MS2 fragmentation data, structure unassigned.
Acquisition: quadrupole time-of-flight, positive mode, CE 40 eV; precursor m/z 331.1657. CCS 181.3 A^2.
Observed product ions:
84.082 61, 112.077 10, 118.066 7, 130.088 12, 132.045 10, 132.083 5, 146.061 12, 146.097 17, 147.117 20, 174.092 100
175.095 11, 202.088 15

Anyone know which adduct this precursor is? [M+H]+. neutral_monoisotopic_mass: 330.1580. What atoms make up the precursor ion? C18H23N2O4+. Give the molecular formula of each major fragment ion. 202.088 C12H12NO2+, 174.092 C11H12NO+, 146.097 C10H12N+, 146.061 C9H8NO+, 132.045 C8H6NO+, 130.088 C6H12NO2+, 112.077 C6H10NO+, 84.082 C5H10N+. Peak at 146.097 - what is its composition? C10H12N+. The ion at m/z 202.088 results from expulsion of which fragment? C6H11NO2. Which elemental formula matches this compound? C18H22N2O4. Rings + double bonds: 9. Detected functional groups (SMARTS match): carboxylic acid; amide; lactam; benzene ring; pyrrolidine. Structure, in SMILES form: O=C(O)C1(C)CCN(C(=O)C2CCN(c3ccc(C)cc3)C2=O)C1.
